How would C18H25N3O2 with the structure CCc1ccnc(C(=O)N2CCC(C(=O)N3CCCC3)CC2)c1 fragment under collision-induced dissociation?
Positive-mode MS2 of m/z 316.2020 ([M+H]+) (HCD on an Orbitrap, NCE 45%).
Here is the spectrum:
**+++ over 30%** 72.080 [C4H10N+] 124.075 [C7H10NO+] 152.071 [C8H10NO2+] 217.134 [C13H17N2O+]
**++ 5 to 30%** 163.087 [C9H11N2O+] 165.139 [C10H17N2+] 166.123 [C10H16NO+] 245.129 [C14H17N2O2+]
